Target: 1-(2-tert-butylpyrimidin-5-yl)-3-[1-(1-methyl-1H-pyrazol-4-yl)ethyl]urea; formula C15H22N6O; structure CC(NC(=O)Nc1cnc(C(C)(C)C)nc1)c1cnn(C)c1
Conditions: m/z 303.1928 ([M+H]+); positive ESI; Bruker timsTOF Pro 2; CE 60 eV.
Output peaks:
- BIG PEAKS (>30%): 109.077 122.036 122.072 135.043 136.088 137.095 148.051 162.067 163.074 178.098
- MID-SIZE PEAKS (5-30%): 68.049 69.045 82.065 96.056 109.064 152.119
